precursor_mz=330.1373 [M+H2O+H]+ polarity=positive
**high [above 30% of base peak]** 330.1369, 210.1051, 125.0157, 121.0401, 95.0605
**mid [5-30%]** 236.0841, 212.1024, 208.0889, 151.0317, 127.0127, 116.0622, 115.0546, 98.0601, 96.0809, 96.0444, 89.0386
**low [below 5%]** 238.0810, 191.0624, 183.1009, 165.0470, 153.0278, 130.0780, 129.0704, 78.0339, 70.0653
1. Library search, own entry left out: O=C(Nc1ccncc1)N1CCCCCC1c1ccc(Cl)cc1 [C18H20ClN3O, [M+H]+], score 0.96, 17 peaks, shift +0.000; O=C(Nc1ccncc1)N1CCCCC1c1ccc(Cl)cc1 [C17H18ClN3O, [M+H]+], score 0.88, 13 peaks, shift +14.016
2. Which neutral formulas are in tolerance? C8H21N7O2S2 (-1.1 ppm), C13H23F2NOS2 (+1.8 ppm), C16H14FN5O (+3.9 ppm), C17H23Cl2N (-4.2 ppm), C13H24ClFNO2P (-7.3 ppm); 36 CHNOPSFCl formulas within 10 ppm
3. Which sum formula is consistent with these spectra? C16H14FN5O
4. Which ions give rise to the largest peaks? 121.0401 C6H5N2O+, 95.0605 C5H7N2+, 89.0386 C7H5+, 78.0339 C5H4N+
5. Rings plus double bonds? 12
6. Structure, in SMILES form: O=C(NCCc1cccc(F)c1)c1cccnc1-n1cncn1
7. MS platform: Bruker timsTOF Pro 2
8. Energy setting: 20/40/60 eV combined
9. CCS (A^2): 181.5
